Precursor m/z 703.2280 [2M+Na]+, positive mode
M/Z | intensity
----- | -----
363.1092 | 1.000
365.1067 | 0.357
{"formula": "C16H21ClN2O4", "instrument": "Bruker timsTOF Pro 2", "collision_energy": "40 eV", "ccs": "263.4"}
